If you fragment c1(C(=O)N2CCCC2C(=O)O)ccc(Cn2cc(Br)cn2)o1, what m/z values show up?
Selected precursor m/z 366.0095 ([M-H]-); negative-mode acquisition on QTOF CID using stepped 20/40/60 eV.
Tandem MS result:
144.9405 = 100; 366.0096 = 39; 322.0196 = 23; 78.9181 = 10
